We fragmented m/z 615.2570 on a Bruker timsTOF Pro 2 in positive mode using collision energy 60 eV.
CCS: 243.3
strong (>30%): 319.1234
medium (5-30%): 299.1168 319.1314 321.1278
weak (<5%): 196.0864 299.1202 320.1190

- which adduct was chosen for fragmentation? [2M+Na]+
- Monoisotopic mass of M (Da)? 296.1336
- Elemental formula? C15H18F2N2O2
- Assign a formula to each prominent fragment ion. 299.1168 C15H17FN2NaO2+
- In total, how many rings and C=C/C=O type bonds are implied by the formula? 7
